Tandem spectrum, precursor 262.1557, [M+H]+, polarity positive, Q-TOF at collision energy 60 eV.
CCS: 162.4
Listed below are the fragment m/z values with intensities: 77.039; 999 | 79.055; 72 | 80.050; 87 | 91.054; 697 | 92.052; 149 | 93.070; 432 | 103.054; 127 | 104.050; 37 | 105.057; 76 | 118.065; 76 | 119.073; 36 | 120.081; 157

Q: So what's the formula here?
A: C14H19N3O2
Q: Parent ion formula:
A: C14H20N3O2+
Q: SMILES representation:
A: CC1CN(C(=O)c2cccc(C(C)C)n2)CC(=O)N1
Q: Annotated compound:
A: 6-methyl-4-[6-(propan-2-yl)pyridine-2-carbonyl]piperazin-2-one
